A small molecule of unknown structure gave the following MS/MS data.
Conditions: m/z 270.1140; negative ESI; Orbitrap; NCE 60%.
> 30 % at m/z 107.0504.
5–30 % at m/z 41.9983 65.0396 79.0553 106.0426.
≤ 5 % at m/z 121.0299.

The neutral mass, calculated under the [M-H]- assumption, is 270.1140 + 1.0073 = 271.1213 Da.
Exam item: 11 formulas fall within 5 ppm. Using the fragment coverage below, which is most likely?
C9H17N7OS -0.9 ppm, 100%
C16H17NO3 +1.6 ppm, 100%
C13H18FNO4 -2.6 ppm, 100%
Candidate C16H17NO3 preferred (+1.6 ppm, RDBE 9); candidates such as C9H17N7OS achieve the same coverage only with more heteroatom kinds.
Assigned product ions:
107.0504 C7H7O-, loss of C9H9NO2
106.0426 C7H6O-, loss of C9H10NO2
79.0553 C6H7-, loss of C10H9NO3
65.0396 C5H5-, loss of C11H11NO3
41.9983 CNO-, loss of C15H16O2; cyanate
Confirmed: COc1cccc(CNC(=O)Cc2cccc(O)c2)c1 (C16H17NO3).
